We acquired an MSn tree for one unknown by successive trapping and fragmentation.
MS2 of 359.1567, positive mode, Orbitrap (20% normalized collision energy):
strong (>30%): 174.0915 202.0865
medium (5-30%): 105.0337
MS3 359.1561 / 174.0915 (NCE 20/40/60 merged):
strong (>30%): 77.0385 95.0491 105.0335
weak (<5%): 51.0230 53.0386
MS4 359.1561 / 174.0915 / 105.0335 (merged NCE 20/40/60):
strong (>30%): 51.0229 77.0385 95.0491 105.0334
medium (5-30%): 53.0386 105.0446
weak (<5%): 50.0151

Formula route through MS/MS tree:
C20H21F2N2O2+, minus C9H9F2NO gives C11H12NO+, minus C4H7N gives C7H5O+
Determine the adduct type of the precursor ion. [M+H]+. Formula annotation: C20H20F2N2O2. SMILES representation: N1(C(=O)c2ccccc2)CCCC1C(=O)NCCc1c(F)cccc1F.
